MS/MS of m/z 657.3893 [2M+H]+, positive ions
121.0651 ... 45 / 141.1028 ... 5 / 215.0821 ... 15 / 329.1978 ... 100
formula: C18H24N4O2
fragments: 329.1978 C18H25N4O2+, 215.0821 C12H11N2O2+, 141.1028 C7H13N2O+, 121.0651 C8H9O+
diagnostic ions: 121.0651 = methoxybenzyl
rdbe: 9
smiles: CNCC1CCN(C(=O)c2cnn(Cc3ccc(OC)cc3)c2)C1
name: [(1-{1-[(4-methoxyphenyl)methyl]-1H-pyrazole-4-carbonyl}pyrrolidin-3-yl)methyl](methyl)amine
instrument: Bruker timsTOF Pro 2
collision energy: stepped 20/40/60 eV
ccs: 251.3
